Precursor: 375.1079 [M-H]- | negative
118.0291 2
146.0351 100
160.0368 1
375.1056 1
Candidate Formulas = C18H15F3N4O2 (+1.2 ppm), C19H20O8 (-1.7 ppm), C21H14F2N4O (+4.3 ppm); 69 CHNOPSFCl formulas within 5 ppm
Formula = C18H15F3N4O2
Smiles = O=C(CCCn1nnc2ccccc2c1=O)Nc1ccc(C(F)(F)F)cc1
Instrument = Orbitrap ID-X
Collision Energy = 20% (normalized)
